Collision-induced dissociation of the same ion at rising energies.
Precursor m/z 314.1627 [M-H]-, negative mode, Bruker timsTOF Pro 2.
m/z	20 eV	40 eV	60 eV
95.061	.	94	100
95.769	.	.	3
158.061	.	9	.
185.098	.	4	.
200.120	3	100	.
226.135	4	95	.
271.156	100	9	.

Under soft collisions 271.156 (C15H19N4O-) leads; under hard collisions 95.061 (C5H7N2-) leads.
FRAGMENTS	271.156 C15H19N4O-, 226.135 C14H16N3-, 200.120 C12H14N3-, 95.061 C5H7N2-
FORMULA	C16H21N5O2
NAME	[2-({3-[(3,5-dimethyl-1H-pyrazol-1-yl)methyl]phenyl}amino)propanoyl]urea
SMILES	Cc1cc(C)n(Cc2cccc(NC(C)C(=O)NC(N)=O)c2)n1
